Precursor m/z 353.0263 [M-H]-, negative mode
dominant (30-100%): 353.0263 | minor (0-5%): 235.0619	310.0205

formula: C17H11ClN4OS
fragments: 235.0619 C13H7N4O-
rdbe: 14
smiles: O=C(Nc1ccc(-c2nc3ccncc3[nH]2)cc1)c1csc(Cl)c1
instrument: Orbitrap ID-X
collision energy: 20% (normalized)
